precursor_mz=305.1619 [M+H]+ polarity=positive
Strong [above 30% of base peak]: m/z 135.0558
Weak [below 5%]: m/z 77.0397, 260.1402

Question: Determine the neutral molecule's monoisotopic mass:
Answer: 304.1535
Question: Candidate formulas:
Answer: C12H21FN4O4 (-0.2 ppm), C14H25ClN2O3 (-2.5 ppm), C7H22ClFN8O2 (+2.6 ppm), C15H20N4O3 (+3.6 ppm); 22 CHNOPSFCl formulas within 10 ppm
Question: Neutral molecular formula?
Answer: C15H20N4O3
Question: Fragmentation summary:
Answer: 135.0558 C7H7N2O+
Question: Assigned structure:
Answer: NC(=O)C12CCOCC1CN(C(=O)c1cc3n(n1)CCC3)C2
Question: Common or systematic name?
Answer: (3aR,7aR)-2-{4H,5H,6H-pyrrolo[1,2-b]pyrazole-2-carbonyl}-octahydropyrano[3,4-c]pyrrole-7a-carboxamide
Question: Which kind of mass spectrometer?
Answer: Bruker timsTOF Pro 2
Question: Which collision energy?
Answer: 40 eV
Question: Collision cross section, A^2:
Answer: 171.3
